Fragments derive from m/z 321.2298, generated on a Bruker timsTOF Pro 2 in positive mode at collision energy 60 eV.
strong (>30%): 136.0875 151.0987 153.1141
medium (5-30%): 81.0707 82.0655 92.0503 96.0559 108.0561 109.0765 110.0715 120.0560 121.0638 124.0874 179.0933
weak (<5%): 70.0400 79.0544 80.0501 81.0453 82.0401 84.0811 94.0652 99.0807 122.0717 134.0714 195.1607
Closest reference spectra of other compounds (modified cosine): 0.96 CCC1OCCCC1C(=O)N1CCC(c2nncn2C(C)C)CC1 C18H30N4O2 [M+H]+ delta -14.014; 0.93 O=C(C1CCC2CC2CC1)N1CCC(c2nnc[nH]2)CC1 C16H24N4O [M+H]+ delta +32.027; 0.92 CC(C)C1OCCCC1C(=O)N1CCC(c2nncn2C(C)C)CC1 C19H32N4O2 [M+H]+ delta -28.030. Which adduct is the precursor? [M+H]+. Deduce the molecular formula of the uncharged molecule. C17H28N4O2. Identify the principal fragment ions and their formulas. 153.1141 C7H13N4+; 151.0987 C7H11N4+; 136.0875 C7H10N3+; 124.0874 C6H10N3+; 110.0715 C5H8N3+; 108.0561 C5H6N3+; 96.0559 C4H6N3+; 82.0655 C5H8N+. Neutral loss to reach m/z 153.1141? C10H16O2. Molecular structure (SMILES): CC1OCCCC1C(=O)N1CCC(c2nncn2C(C)C)CC1.
